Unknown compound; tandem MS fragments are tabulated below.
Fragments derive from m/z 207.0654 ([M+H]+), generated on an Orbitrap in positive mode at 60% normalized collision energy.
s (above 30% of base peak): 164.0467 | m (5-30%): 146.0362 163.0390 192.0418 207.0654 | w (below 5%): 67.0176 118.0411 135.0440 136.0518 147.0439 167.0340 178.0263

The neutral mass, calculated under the [M+H]+ assumption, is 207.0654 - 1.0073 = 206.0581 Da.
Entry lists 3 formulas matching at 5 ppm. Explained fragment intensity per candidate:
C11H10O4 +1.0 ppm, 100%
C9H12F2OS +2.1 ppm, 82%
C8H11FO5 -4.5 ppm, 3%
The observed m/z 146.0362 matches C9H6O2+, which is contained in C11H10O4 and absent from C9H12F2OS.
Fragment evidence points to C11H10O4; deviation +1.0 ppm, 7 rings plus double bonds.
With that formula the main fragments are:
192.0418 C10H8O4+, loss of a methyl radical (CH3)
164.0467 C9H8O3+, loss of C2H3O
163.0390 C9H7O3+, loss of C2H4O
147.0439 C9H7O2+, loss of C2H4O2
146.0362 C9H6O2+, loss of C2H5O2
135.0440 C8H7O2+, loss of C3H4O2
Annotation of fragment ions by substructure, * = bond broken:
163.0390 *c1cc(O)c2c(=O)cc(*)oc2c1
Identify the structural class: Organoheterocyclic compounds / Benzopyrans
The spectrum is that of Eugenin, C11H10O4, SMILES COc1cc(O)c2c(=O)cc(C)oc2c1.
